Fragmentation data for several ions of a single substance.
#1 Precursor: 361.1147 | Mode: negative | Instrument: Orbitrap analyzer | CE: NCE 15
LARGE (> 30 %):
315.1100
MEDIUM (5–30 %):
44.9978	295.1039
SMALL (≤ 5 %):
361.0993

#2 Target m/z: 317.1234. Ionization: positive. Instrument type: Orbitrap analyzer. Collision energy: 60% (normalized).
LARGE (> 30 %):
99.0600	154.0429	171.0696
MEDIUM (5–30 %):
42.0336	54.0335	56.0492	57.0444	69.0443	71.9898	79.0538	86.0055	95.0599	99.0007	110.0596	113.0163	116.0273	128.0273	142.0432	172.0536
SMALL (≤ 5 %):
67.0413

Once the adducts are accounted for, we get 316.1165 from 361.1147 as [M+HCOO]-; 316.1161 from 317.1234 as [M+H]+.
{"formula": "C13H18F2N4OS", "fragments": "from the [M+H]+ precursor, 171.0696 C6H11N4S+, 154.0429 C6H8N3S+, 113.0163 C4H5N2S+, 110.0596 C6H8NO+, 99.0600 C6H8F+", "smiles": "c1(N2CC(NC(=O)C3CCC(F)(F)CC3)C2)nnc(C)s1"}
